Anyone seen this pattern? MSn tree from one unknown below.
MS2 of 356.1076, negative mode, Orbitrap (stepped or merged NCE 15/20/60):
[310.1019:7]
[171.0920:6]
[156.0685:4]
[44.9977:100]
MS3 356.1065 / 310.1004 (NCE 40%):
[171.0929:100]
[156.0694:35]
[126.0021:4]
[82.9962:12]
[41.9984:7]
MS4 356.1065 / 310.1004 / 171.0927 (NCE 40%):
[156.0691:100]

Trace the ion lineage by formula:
C18H18N3O3S-, minus CH2O2 gives C17H16N3OS-, minus C6H5NOS gives C11H11N2-
Question: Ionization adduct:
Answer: [M+HCOO]-
Question: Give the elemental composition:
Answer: C17H17N3OS
Question: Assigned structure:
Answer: Cn1nccc1-c1ccc(CCNC(=O)c2ccsc2)cc1
